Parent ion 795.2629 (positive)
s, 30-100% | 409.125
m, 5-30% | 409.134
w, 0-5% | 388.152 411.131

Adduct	[2M+Na]+
Formula	C17H18F4N4O2
Rdbe	9
Instrument	Bruker timsTOF Pro 2
Collision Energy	20/40/60 eV combined
Ccs	276.6
